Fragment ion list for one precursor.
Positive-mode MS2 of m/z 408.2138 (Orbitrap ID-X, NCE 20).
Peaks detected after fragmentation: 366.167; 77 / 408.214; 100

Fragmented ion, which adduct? [M+H]+
What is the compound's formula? C21H25N7O2
Which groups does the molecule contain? amide; pyridine; pyrrolidine
Any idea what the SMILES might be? Cc1nnc2ccc(N3CC4CN(C(=O)c5ccc(OC(C)C)nc5)CC4C3)nn12
